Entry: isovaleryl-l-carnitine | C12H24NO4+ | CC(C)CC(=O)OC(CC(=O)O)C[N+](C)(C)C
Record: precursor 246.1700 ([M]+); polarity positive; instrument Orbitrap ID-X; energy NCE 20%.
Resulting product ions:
(60.0807, 14.3) C3H10N+;(85.0282, 100.0) C4H5O2+;(85.0646, 4.3) C5H9O+;(144.1020, 2.4) C7H14NO2+;(187.0965, 30.3) C9H15O4+;(246.1701, 56.1) C12H24NO4+
